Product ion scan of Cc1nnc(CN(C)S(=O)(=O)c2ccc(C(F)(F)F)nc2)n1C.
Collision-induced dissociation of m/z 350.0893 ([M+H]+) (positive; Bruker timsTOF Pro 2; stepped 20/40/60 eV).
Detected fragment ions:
INTENSE (> 30 %) at m/z 110.072 [C5H8N3+], 111.079, 350.090 [C12H15F3N5O2S+].
MODERATE (5–30 %) at m/z 98.072 [C4H8N3+], 125.083 [C5H9N4+], 139.098 [C6H11N4+], 146.022 [C6H3F3N+].
FAINT (≤ 5 %) at m/z 307.047.
Ion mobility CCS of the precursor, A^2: 176.1
